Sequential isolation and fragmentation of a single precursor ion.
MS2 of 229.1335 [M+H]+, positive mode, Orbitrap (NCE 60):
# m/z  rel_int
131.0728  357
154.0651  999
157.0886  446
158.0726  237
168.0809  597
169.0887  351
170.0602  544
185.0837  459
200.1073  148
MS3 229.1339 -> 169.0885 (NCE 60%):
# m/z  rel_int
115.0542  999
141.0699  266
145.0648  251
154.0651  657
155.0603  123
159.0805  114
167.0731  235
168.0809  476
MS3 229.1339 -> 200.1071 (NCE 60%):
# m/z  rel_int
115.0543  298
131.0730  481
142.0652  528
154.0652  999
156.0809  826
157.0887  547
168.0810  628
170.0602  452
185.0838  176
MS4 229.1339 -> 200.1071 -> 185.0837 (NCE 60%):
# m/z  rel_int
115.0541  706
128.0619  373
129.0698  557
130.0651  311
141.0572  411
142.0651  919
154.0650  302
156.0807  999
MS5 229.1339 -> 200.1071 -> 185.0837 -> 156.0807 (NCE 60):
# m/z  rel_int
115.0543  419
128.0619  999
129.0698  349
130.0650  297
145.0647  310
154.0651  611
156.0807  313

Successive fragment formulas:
C14H17N2O+ -(C2H6NO)-> C12H11N+
C14H17N2O+ -(CH3N)-> C13H14NO+ -(CH3)-> C12H11NO+ -(CHO)-> C11H10N+
Which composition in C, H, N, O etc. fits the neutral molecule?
C14H16N2O
Compound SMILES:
COc1ccc2[nH]cc(C3=CCNCC3)c2c1
